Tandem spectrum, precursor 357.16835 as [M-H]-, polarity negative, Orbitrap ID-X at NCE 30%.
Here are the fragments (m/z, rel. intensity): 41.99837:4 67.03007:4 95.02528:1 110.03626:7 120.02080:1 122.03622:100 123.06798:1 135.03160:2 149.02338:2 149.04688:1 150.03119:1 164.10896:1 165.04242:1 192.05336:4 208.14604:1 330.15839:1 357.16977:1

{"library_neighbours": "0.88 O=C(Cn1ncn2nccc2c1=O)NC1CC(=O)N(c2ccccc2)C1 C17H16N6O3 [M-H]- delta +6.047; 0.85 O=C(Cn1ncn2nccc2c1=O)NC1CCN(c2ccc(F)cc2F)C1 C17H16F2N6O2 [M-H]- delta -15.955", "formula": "C17H22N6O3", "fragments": "192.05336 C7H6N5O2-; 67.03007 C3H3N2-; 41.99837 CNO-", "diagnostic_ions": "41.99837 = cyanate", "groups": "amide; lactam; pyrazole", "smiles": "O=C(Cn1ncn2nccc2c1=O)NC1CC(=O)N(C2CCCCC2)C1"}
